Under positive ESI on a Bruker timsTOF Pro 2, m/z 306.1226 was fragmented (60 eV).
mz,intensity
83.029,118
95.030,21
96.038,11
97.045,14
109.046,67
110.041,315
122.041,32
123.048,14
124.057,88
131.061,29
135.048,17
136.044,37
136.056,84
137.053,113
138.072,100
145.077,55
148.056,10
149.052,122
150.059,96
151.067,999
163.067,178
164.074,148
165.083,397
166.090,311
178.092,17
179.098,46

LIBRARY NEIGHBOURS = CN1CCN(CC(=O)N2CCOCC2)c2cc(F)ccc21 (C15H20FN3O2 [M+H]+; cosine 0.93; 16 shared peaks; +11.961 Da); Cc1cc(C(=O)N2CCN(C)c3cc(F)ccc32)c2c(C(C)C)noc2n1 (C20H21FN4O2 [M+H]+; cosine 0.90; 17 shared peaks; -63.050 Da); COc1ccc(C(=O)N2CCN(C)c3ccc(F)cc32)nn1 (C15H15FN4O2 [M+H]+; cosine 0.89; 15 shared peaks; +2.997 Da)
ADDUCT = [M+H]+
FORMULA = C13H15F4N3O
PRECURSOR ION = C13H16F4N3O+
FRAGMENTS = 165.083 C6H11F2N2O+; 151.067 C5H9F2N2O+; 110.041 C3H6F2NO+
NAME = 2-(6-fluoro-4-methyl-1,2,3,4-tetrahydroquinoxalin-1-yl)-N-(2,2,2-trifluoroethyl)acetamide
SMILES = CN1CCN(CC(=O)NCC(F)(F)F)c2ccc(F)cc21
